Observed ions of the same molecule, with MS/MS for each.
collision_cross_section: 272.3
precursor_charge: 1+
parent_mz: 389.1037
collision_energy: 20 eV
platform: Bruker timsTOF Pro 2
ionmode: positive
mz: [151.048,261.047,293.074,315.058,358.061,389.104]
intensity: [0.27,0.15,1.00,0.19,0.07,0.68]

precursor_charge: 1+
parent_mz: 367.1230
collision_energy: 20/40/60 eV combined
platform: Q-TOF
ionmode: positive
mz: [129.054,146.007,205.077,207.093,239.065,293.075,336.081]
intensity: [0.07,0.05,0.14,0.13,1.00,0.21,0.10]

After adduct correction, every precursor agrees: 366.1145 from 389.1037 as [M+Na]+; 366.1157 from 367.1230 as [M+H]+.
1. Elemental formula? C19H18N4O2S
2. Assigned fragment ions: from the [M+H]+ precursor, 336.081 C18H14N3O2S+; 293.075 C17H13N2OS+; 239.065 C14H11N2S+; 207.093 C14H11N2+; 205.077 C14H9N2+
3. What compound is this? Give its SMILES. c1(-c2ccccc2)nnc(SCCC(=O)NC(=O)NC)c2ccccc12
4. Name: 3-methyl-1-{3-[(4-phenylphthalazin-1-yl)sulfanyl]propanoyl}urea
